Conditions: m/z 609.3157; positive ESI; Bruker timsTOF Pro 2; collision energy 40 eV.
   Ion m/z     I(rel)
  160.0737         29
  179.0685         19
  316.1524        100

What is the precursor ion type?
[2M+Na]+
From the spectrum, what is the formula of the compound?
C16H23NO4
Peak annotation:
316.1524 C16H23NNaO4+; 179.0685 C8H12NaO3+; 160.0737 C8H11NNaO+
Functional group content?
carboxylic acid, amide, benzene ring
Inferred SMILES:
CCOc1ccccc1NC(=O)CC(C)(C(=O)O)C(C)C
